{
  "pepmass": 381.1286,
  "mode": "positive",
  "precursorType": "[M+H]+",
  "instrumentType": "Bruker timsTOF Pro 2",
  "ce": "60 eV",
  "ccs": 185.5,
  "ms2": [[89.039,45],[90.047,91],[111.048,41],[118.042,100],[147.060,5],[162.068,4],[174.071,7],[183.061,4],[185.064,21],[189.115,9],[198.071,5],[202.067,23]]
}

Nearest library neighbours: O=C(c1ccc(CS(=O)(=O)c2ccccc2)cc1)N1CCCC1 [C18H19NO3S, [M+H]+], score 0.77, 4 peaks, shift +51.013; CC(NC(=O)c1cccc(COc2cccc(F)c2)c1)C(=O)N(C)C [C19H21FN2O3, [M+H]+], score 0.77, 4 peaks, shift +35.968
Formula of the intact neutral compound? C18H21FN2O4S
Best-matching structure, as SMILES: CCN(CCO)C(=O)c1cc(S(=O)(=O)Nc2ccc(F)cc2)ccc1C
